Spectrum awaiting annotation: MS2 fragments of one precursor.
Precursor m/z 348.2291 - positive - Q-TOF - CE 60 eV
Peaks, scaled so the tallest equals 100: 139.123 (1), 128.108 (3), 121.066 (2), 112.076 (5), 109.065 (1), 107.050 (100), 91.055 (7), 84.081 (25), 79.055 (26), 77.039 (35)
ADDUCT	[M+H]+
FORMULA	C19H29N3O3
SMILES	CCNC(=O)C1CCCN(C(=O)NCc2ccccc2OC(C)C)C1
